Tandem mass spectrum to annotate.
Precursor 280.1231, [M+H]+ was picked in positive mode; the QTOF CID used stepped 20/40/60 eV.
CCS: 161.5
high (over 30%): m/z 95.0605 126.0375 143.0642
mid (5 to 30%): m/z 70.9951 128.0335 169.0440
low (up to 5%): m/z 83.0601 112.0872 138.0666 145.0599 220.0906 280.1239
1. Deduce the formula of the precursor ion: C12H18N5OS+
2. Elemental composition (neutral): C12H17N5OS
3. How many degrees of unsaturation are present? 7
4. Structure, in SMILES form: CCc1nc(CNC(=O)NCc2ccnn2C)cs1
